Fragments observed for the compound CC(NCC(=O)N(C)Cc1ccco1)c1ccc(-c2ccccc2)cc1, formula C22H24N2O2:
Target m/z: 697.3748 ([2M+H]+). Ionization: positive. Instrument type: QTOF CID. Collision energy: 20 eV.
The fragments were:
169.0985: 23 (C8H13N2O2+); 181.1021: 5 (C14H13+); 349.1918: 100 (C22H25N2O2+)
